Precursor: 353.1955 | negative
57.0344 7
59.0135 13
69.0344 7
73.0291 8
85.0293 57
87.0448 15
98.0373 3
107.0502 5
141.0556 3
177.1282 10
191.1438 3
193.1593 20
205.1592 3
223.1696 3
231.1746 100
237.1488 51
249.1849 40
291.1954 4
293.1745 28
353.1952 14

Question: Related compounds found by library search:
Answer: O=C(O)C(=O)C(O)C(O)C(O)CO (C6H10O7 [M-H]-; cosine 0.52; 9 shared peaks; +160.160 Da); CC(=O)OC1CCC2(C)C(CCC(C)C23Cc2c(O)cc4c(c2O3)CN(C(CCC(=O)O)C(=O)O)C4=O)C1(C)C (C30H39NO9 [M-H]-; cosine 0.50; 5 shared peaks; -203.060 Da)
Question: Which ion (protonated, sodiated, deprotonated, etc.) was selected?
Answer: [M-H]-
Question: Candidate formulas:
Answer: C15H26N6O4 (+3.5 ppm), C13H28F2N6OS (+4.1 ppm), C19H30O6 (-4.1 ppm); 18 CHNOPSFCl formulas within 5 ppm
Question: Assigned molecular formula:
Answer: C19H30O6
Question: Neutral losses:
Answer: C2H4O2 (acetic acid) to 293.1745
Question: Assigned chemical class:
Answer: Organic acids and derivatives > Carboxylic acids and derivatives > Dicarboxylic acids and derivatives
Question: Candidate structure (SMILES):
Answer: CC(=O)OC1C(O)C(C)(O)C(C=CC(=O)O)C2(C)CCCC(C)(C)C12
Question: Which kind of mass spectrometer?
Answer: Orbitrap ID-X, MSn scans merged into one pseudo-MS2
Question: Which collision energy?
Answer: stepped or merged NCE 20/30/40/60
